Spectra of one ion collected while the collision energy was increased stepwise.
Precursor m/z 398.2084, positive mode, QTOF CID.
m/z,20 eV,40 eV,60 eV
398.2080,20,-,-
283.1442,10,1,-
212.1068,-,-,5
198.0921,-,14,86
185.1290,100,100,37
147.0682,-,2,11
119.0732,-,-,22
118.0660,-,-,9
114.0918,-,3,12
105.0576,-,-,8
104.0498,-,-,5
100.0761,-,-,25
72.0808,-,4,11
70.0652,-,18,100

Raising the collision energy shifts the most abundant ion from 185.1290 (C9H17N2O2+) to 70.0652 (C4H8N+).
1. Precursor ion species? [M+H]+
2. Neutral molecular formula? C22H27N3O4
3. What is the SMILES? CC(C(=O)Nc1ccc(Oc2ccccc2)cc1)N(C)CC(=O)N1CCOCC1
